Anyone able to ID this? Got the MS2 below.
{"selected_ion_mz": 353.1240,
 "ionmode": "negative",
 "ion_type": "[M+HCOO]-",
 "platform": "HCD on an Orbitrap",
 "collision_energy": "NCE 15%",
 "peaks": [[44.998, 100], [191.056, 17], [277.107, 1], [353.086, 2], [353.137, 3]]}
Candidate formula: C16H20O6. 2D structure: C=CC12COC(=O)C(=C)C1C(O)C(C(=C)C(=O)OC)C(O)C2. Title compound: 12-Methoxyvernolepin.
